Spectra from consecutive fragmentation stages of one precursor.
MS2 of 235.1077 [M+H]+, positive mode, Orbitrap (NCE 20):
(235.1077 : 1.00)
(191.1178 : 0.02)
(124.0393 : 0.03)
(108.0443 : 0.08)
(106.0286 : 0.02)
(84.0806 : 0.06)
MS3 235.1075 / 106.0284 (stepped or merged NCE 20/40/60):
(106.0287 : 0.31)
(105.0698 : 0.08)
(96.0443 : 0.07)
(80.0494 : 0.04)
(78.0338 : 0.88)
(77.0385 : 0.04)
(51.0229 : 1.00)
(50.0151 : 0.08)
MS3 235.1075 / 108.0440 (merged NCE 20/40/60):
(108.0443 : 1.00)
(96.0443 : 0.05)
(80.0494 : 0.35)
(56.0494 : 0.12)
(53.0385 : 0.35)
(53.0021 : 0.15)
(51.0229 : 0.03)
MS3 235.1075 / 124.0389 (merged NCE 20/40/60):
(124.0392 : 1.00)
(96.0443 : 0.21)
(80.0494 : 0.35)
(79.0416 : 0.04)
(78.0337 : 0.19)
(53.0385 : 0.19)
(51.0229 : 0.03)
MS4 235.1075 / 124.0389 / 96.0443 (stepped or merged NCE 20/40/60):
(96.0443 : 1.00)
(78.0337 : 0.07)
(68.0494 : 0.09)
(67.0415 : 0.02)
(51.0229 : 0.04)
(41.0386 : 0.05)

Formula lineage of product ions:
C12H15N2O3+, minus C6H11NO2 gives C6H4NO+
C12H15N2O3+, minus C6H9NO2 gives C6H6NO+
C12H15N2O3+, minus C6H9NO gives C6H6NO2+, minus CO gives C5H6NO+
{"formula": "C12H14N2O3", "smiles": "O=C(O)C1CCCCN1C(=O)c1cccnc1"}
